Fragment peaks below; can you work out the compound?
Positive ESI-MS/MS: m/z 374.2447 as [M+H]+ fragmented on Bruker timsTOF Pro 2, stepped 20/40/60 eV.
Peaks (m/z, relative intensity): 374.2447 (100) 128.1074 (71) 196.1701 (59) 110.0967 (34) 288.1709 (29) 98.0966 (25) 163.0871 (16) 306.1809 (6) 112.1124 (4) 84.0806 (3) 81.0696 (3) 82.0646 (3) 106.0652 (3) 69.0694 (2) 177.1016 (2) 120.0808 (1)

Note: [M+H]+ assumed; M = 374.2447 - 1.0073 = 373.2374 Da.
Formula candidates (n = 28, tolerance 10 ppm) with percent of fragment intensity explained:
C21H31N3O3 +2.4 ppm, 93%
C15H32N7O2P +5.1 ppm, 96%
C14H28FN9O2 +6.5 ppm, 96%
Candidate C21H31N3O3 preferred (+2.4 ppm, RDBE 8); candidates such as C15H32N7O2P achieve the same coverage only with more heteroatom kinds.
My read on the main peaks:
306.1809 C16H24N3O3+, loss of C5H8
288.1709 C16H22N3O2+, loss of C5H10O
196.1701 C12H22NO+, loss of C9H10N2O2
163.0871 C9H11N2O+, loss of C12H21NO2
128.1074 C7H14NO+, loss of C14H18N2O2
110.0967 C7H12N+, loss of C14H20N2O3
98.0966 C6H12N+, loss of C15H20N2O3
Candidate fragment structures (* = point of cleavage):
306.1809 *OC1CCN(C(C)C(=O)Nc2cccc(C(=O)NC)c2)CC1
288.1709 *C1CCN(C(C)C(=O)Nc2cccc(C(=O)NC)c2)CC1
196.1701 *C(C)N1CCC(OC2CCCC2)CC1
128.1074 *OC1CCN(C(*)C)CC1
The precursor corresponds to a C21H31N3O3 species with structure C1CN(C(C)C(=O)Nc2cccc(C(=O)NC)c2)CCC1OC1CCCC1.
Stereochemistry: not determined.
